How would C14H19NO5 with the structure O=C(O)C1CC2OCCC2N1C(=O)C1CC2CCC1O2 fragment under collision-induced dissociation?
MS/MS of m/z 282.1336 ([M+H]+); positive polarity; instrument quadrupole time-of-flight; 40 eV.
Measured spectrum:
over 30%:
112.076 79.055 94.066 81.034 97.065
5 to 30%:
77.039 158.082 107.050 95.050 156.066 125.060
up to 5%:
81.070
CCS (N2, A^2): 159.3
